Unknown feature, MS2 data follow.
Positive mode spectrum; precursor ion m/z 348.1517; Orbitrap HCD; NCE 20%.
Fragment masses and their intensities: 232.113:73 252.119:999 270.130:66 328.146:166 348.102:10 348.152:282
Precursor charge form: [M+H]+. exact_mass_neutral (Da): 347.1445. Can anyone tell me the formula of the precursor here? C18H20F2N3O2+. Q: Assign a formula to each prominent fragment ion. 328.146 C18H19FN3O2+; 252.119 C14H16F2NO+; 232.113 C14H15FNO+. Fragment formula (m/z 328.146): C18H19FN3O2+. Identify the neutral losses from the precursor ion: FH (hydrogen fluoride) to 328.146. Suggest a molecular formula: C18H19F2N3O2. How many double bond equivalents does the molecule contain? 10. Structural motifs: amide; benzene ring; pyrimidine. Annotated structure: O=C(Nc1cccc(Cn2cccnc2=O)c1)C1CCCC(F)(F)C1.
